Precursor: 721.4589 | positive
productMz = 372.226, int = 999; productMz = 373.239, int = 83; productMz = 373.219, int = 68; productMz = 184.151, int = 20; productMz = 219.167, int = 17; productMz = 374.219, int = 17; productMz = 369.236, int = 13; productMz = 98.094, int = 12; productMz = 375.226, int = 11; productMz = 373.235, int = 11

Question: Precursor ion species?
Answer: [2M+Na]+
Question: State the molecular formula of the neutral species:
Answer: C19H31N3O3
Question: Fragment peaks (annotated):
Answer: 372.226 C19H31N3NaO3+
Question: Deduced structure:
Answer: CC(=O)NC(CC1CCC1)C(=O)NC1CCN(C(=O)CC2CCC2)C1
Question: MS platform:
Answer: Bruker timsTOF Pro 2
Question: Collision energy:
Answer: 60 eV
